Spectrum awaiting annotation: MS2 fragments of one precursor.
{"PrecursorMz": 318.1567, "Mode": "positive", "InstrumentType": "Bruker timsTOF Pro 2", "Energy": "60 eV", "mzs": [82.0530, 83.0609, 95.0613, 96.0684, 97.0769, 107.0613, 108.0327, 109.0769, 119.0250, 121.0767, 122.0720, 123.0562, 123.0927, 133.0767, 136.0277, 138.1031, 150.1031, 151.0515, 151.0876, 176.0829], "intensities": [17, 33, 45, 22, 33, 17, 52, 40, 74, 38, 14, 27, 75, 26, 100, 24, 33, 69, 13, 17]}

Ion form [M+H]+; neutral M computed as 318.1567 - 1.0073 = 317.1494.
31 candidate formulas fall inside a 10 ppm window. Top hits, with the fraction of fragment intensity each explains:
C15H19N5O3 +2.0 ppm, 100%
C9H20N9O2P +5.3 ppm, 100%
C10H17F2N9O -9.4 ppm, 100%
Result: C15H19N5O3 (+2.0 ppm, RDBE 9). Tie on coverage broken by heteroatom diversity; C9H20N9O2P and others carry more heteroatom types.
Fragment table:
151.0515 C7H7N2O2+, loss of C8H13N3O
123.0927 C7H11N2+, loss of C8H9N3O3
121.0767 C7H9N2+, loss of C8H11N3O3
119.0250 C6H3N2O+, loss of C9H17N3O2
109.0769 C6H9N2+, loss of C9H11N3O3
97.0769 C5H9N2+, loss of C10H11N3O3
95.0613 C5H7N2+, loss of C10H13N3O3
Fragmentation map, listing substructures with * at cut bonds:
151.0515 *C(=O)Nc1ccc(OC)nc1
119.0250 *C(=O)Nc1ccc(*)nc1
97.0769 *C(*)c1nccn1C
95.0613 *C(*)c1nccn1C
Annotated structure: 1-(6-methoxypyridin-3-yl)-3-[(2S,3S)-2-(1-methyl-1H-imidazol-2-yl)oxolan-3-yl]urea (C15H19N5O3), COc1ccc(NC(=O)NC2CCOC2c2nccn2C)cn1
